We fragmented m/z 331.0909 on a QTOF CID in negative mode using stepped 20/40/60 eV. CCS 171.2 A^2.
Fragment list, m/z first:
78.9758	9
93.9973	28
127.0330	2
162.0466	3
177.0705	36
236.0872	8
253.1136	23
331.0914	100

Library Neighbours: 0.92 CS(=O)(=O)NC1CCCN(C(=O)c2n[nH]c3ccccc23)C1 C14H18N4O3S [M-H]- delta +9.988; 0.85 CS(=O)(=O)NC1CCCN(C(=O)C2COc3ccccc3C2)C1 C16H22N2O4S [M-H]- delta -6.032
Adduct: [M-H]-
Candidate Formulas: C12H17F5N2OS (0.0 ppm), C12H20N4O3S2 (+1.5 ppm), C15H16F4N2S (+3.4 ppm), C11H17ClN6O4 (-5.4 ppm), C11H24O7S2 (+5.5 ppm); 80 CHNOPSFCl formulas within 10 ppm
Formula: C12H20N4O3S2
Smiles: CNc1snc(C)c1C(=O)N1CCCC(NS(C)(=O)=O)C1
Name: N-{1-[3-methyl-5-(methylamino)-1,2-thiazole-4-carbonyl]piperidin-3-yl}methanesulfonamide
